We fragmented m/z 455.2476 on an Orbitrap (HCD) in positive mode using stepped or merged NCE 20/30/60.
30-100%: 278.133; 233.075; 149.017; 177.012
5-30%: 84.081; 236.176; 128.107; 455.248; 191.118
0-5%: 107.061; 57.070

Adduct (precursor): [M+H]+. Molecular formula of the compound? C25H34N4O2S. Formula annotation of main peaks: 278.133 C14H20N3OS+; 233.075 C12H13N2OS+; 177.012 C8H5N2OS+; 149.017 C7H5N2S+; 84.081 C5H10N+. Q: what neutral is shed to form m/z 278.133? C11H15NO. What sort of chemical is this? N-phenylthioureas. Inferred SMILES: CN(C)CCCCC(=O)Nc1ccc(NC(=S)NC(=O)c2ccc(C(C)(C)C)cc2)cc1. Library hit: Tenovin-6.
